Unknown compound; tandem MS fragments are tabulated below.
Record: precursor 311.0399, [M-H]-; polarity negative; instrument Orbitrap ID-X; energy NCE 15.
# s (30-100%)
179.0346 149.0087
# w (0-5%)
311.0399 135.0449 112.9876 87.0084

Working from [M-H]-: M = 311.0399 + 1.0073 = 312.0472 Da.
Entry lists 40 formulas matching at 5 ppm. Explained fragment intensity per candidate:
C8H13ClN4O7 -0.3 ppm, 100%
C11H14F2O6S -2.4 ppm, 100%
C13H12O9 -3.1 ppm, 100%
C11H11F3O7 +4.8 ppm, 100%
Parsimony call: C13H12O9 (-3.1 ppm, RDBE 8) beats C11H11F3O7, which covers the fragments equally but needs more heteroatom kinds.
Subformula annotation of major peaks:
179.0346 C9H7O4-, loss of C4H4O5; caffeate
149.0087 C4H5O6-, loss of a caffeoyl unit (C9H6O3)
135.0449 C8H7O2-, loss of C5H4O7
Parts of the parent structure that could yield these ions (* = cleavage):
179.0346 *OC(=O)C=Cc1ccc(O)c(O)c1
149.0087 *OC(C(=O)O)C(O)C(=O)O
135.0449 *C=Cc1ccc(O)c(O)c1
Identify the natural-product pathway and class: Shikimates and Phenylpropanoids / Phenylpropanoids (C6-C3) / Cinnamic acids and derivatives
Hit: caftaric acid, C13H12O9, O=C(C=Cc1ccc(O)c(O)c1)OC(C(=O)O)C(O)C(=O)O
